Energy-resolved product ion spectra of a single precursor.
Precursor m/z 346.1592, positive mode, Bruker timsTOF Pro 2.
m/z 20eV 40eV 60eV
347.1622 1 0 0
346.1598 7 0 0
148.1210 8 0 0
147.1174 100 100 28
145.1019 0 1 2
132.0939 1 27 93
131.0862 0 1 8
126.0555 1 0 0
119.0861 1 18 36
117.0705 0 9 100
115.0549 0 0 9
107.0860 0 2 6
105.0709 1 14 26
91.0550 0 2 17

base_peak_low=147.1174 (C11H15+); base_peak_high=117.0705 (C9H9+)
{"adduct": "[M+H]+", "fragments": "147.1174 C11H15+, 132.0939 C10H12+, 119.0861 C9H11+, 117.0705 C9H9+, 91.0550 C7H7+", "formula": "C18H23N3O2S", "smiles": "CC(C)(C)c1ccc(CSc2nnc(CN3CCCC3=O)o2)cc1"}
